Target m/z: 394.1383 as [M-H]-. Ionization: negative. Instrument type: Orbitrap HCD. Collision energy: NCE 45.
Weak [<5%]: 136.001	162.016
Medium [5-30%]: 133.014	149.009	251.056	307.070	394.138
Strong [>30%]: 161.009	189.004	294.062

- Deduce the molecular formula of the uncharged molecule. C19H20F3N3O3
- Structure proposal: O=C(NC(CN1CCOCC1)c1ccccc1)c1cc(C(F)(F)F)c[nH]c1=O
